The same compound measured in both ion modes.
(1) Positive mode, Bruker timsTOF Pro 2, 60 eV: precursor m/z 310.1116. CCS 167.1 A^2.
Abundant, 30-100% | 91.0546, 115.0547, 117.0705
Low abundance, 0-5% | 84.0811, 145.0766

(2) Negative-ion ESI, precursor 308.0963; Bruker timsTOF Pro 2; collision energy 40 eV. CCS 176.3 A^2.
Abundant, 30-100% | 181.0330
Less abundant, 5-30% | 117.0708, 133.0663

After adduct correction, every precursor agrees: 309.1043 from 310.1116 as [M+H]+, 309.1036 from 308.0963 as [M-H]-.
{"formula": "C15H19NO4S", "fragments": "from the [M+H]+ precursor, 117.0705 C9H9+, 115.0547 C9H7+, 91.0546 C7H7+, 84.0811 C5H10N+", "smiles": "CC1CCN(S(=O)(=O)c2ccc3c(c2)CCC3)C1C(=O)O"}
